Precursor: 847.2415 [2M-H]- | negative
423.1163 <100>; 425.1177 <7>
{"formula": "C18H24N4O4S2", "instrument": "Bruker timsTOF Pro 2", "collision_energy": "40 eV", "ccs": "274.9"}
